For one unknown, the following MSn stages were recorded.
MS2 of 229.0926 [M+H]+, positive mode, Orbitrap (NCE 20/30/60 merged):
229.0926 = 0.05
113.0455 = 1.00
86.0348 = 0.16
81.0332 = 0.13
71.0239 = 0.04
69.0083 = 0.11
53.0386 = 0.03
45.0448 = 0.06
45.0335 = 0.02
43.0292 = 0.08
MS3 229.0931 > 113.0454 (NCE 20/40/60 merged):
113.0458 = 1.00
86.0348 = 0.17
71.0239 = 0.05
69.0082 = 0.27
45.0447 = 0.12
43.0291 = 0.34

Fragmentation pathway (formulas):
C8H13N4O4+ -(C5H8O3)-> C3H5N4O+
Formula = C8H12N4O4
Smiles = Nc1ncn(C2CC(O)C(CO)O2)c(=O)n1
Name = Decitabine
